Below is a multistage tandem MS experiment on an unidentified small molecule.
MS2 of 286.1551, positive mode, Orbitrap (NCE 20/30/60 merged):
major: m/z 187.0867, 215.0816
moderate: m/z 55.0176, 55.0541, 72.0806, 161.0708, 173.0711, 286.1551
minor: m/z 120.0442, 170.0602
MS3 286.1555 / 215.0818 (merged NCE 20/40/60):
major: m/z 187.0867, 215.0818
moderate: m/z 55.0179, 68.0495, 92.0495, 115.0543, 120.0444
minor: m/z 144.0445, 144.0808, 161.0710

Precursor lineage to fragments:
C16H20N3O2+, minus C4H9N gives C12H11N2O2+
ADDUCT	[M+H]+
FORMULA	C16H19N3O2
SMILES	CC1CC1NC(=O)CCCc1nc2ccccc2c(=O)[nH]1
